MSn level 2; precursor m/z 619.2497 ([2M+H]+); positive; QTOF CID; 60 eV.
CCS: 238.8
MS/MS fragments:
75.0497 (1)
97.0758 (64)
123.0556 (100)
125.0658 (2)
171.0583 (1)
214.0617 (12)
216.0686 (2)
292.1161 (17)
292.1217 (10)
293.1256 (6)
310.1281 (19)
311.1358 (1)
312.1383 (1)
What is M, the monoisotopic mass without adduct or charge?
309.1226
Formula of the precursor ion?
C32H31N10O4+
Determine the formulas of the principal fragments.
310.1281 C16H16N5O2+, 292.1217 C16H14N5O+, 214.0617 C11H8N3O2+, 123.0556 C6H7N2O+, 97.0758 C5H9N2+
Fragment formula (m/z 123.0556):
C6H7N2O+
State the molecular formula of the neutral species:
C16H15N5O2
Number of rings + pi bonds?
12
Present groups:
amide, benzene ring, pyrazole
Molecule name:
1,3-dimethyl-N-[3-(pyridazin-3-yloxy)phenyl]-1H-pyrazole-4-carboxamide
Any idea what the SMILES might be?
Cc1nn(C)cc1C(=O)Nc1cccc(Oc2cccnn2)c1
